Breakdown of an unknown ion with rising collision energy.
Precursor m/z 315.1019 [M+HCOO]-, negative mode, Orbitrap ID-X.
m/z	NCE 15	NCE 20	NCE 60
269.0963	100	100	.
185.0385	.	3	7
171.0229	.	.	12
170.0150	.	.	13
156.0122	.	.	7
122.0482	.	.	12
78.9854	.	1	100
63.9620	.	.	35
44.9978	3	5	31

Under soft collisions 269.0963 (C12H17N2O3S-) leads; under hard collisions 78.9854 (CH3O2S-) leads.
Give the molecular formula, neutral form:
C12H18N2O3S
SMILES:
CS(=O)(=O)c1ccc(NCC2(O)CCCC2)nc1
